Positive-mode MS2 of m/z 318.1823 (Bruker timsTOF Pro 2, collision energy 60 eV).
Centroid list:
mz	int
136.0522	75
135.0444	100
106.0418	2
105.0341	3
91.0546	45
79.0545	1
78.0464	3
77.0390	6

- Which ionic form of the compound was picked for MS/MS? [M+H]+
- Neutral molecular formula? C17H23N3O3
- Functional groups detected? amide, methoxy, benzene ring, pyrazole
- Compound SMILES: COc1cccc(Cn2nccc2NC(=O)CC(C)C)c1OC
